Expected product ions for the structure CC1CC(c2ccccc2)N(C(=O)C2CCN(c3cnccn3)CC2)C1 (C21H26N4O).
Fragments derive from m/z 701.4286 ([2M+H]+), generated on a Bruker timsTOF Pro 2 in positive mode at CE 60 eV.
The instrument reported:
+++ [>30%]: 190.0980 [C10H12N3O+], 351.2185 [C21H27N4O+]. ++ [5-30%]: 162.1041 [C9H12N3+], 108.0560 [C5H6N3+], 145.1012 [C11H13+]. + [<5%]: 162.1263 [C11H16N+], 162.0667 [C8H8N3O+].
